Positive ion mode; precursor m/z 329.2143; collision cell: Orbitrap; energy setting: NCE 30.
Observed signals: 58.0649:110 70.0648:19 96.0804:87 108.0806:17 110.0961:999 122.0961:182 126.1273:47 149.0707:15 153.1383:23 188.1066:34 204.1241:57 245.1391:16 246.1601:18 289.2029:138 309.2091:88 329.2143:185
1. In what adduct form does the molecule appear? [M+H]+
2. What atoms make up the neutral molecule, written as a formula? C16H26F2N4O
3. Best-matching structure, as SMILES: Cc1nn(C(F)F)c(C)c1CC(=O)NCCC1CCN(C)CC1
